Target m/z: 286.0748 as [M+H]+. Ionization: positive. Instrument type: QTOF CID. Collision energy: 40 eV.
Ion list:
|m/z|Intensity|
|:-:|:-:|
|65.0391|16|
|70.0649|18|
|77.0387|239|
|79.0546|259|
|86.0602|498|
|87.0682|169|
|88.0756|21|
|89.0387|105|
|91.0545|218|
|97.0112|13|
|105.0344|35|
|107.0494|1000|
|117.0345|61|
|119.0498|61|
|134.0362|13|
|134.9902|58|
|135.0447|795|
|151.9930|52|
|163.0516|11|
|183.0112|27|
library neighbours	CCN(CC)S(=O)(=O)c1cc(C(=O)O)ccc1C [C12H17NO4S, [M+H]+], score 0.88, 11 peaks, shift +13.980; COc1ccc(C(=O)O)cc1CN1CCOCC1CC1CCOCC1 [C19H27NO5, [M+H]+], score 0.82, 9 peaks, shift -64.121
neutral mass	285.0671
candidate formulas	C12H15NO5S (+1.5 ppm), C7H16ClN5O3S (+4.5 ppm), C9H14ClF2N3O3 (-5.8 ppm), C11H16N3O2PS (-9.0 ppm), C8H8F5N5O (+9.2 ppm); 35 CHNOPSFCl formulas within 10 ppm
formula	C12H15NO5S
fragments	135.0447 C8H7O2+; 107.0494 C7H7O+; 91.0545 C7H7+; 89.0387 C7H5+; 87.0682 C4H9NO+; 86.0602 C4H8NO+; 79.0546 C6H7+; 77.0387 C6H5+
smiles	S(=O)(=O)(c1cc(C(=O)O)ccc1C)N1CCOCC1
